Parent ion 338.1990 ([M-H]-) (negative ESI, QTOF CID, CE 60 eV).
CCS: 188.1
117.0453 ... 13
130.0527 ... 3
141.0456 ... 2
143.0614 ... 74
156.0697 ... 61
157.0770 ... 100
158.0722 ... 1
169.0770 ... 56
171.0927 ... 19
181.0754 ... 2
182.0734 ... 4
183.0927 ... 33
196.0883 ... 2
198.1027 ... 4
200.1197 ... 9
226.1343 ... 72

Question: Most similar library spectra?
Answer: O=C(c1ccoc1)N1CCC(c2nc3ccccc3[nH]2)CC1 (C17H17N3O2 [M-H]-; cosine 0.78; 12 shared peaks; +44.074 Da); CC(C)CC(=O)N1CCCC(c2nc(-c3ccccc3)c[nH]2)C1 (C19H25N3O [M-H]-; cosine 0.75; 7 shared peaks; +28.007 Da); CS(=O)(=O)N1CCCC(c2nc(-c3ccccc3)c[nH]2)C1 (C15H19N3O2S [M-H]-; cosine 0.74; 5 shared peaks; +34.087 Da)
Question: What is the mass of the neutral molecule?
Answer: 339.2059
Question: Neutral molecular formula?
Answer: C19H25N5O
Question: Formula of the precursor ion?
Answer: C19H24N5O-
Question: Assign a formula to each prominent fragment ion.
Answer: 226.1343 C14H16N3-, 169.0770 C11H9N2-, 157.0770 C10H9N2-, 156.0697 C10H8N2-, 143.0614 C9H7N2-
Question: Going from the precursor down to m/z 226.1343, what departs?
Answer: C5H8N2O
Question: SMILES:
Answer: n1c(C2CCN(C(C)c3nc(C(C)C)no3)CC2)[nH]c2ccccc12
